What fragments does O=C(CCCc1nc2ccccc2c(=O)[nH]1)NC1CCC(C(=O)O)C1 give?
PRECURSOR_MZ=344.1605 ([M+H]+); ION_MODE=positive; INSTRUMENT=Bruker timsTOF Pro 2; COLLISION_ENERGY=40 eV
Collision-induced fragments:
215.0830 55 C12H11N2O2+
214.0983 16 C12H12N3O+
187.0877 100 C11H11N2O+
173.0720 11 C10H9N2O+
162.0660 3
161.0680 7
112.0763 5 C6H10NO+
